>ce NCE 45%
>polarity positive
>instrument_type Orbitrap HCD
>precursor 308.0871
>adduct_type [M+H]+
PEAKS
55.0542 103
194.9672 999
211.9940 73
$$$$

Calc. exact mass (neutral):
307.0798
Candidate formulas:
C16H18ClNOS (+0.2 ppm), C22H10FN (+0.3 ppm), C8H20Cl2FN5S (-0.7 ppm), C6H16ClF2N7OS (+1.5 ppm); 24 CHNOPSFCl formulas within 5 ppm
What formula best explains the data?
C16H18ClNOS
Annotated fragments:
211.9940 C9H7ClNOS+; 194.9672 C9H4ClOS+; 55.0542 C4H7+
What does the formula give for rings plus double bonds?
8
What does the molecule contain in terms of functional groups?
amide, benzene ring, piperidine, thiophene, aryl chloride
Enter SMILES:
CC1CCCC(C)N1C(=O)c1sc2ccccc2c1Cl
Which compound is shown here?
1-[(3-chloro-1-benzothien-2-yl)carbonyl]-2,6-dimethylpiperidine
